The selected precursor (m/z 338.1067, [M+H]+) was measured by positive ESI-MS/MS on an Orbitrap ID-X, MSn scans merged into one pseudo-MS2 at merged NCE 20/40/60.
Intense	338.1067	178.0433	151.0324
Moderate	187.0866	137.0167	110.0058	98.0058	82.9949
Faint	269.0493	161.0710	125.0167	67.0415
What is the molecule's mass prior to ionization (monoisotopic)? 337.0997
Candidate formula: C17H15N5OS
Formula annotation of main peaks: 187.0866 C11H11N2O+, 178.0433 C8H8N3S+, 137.0167 C6H5N2S+
Substructures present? benzene ring, pyridine, piperazine, thiazole
Structure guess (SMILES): c1ccc2oc(N3CCN(c4nc5cnccc5s4)CC3)nc2c1
Proper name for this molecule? 2-(4-{[1,3]thiazolo[4,5-c]pyridin-2-yl}piperazin-1-yl)-1,3-benzoxazole
